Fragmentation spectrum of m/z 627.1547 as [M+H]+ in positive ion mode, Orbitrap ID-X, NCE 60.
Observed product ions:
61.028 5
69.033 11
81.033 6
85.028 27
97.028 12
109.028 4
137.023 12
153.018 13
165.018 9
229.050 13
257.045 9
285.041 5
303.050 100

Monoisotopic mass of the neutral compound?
626.1483
What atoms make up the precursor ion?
C27H31O17+
Q: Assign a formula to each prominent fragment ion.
303.050 C15H11O7+, 257.045 C14H9O5+, 165.018 C8H5O4+, 153.018 C7H5O4+, 137.023 C7H5O3+, 97.028 C5H5O2+, 85.028 C4H5O2+, 69.033 C4H5O+
Give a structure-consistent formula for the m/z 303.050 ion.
C15H11O7+
What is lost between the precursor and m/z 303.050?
C12H20O10
Diagnostic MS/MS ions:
153.018 = flavonoid A-ring RDA ion (1,3A+)
Elemental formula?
C27H30O17
Unsaturation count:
13
Chemotaxonomic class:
Flavonoids / Flavonoid glycosides
NPClassifier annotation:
Shikimates and Phenylpropanoids; Flavonoids
Detected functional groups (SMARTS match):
phenol; alcohol; glycoside; benzene ring
Identified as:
Baimaside
Structural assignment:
O=c1c(OC2OC(CO)C(O)C(O)C2OC2OC(CO)C(O)C(O)C2O)c(-c2ccc(O)c(O)c2)oc2cc(O)cc(O)c12
